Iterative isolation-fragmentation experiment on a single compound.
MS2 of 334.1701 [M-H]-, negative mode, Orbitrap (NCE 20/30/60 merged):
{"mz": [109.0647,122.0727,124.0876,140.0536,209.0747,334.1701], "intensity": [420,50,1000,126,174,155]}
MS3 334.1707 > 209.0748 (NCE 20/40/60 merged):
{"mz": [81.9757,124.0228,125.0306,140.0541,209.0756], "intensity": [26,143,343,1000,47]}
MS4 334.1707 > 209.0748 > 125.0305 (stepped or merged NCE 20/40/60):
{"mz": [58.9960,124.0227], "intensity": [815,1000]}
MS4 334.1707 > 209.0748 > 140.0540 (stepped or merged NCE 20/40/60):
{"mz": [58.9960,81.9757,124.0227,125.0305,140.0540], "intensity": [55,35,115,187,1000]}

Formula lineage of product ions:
C16H24N5OS- -(C6H11N3)-> C10H13N2OS- -(C4H6NO)-> C6H7NS-
C16H24N5OS- -(C6H11N3)-> C10H13N2OS- -(C3H3NO)-> C7H10NS-
Assigned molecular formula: C16H25N5OS
Predicted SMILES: CCc1cc(NC(=O)NC(C)c2nc(C(C)(C)C)cs2)n(C)n1
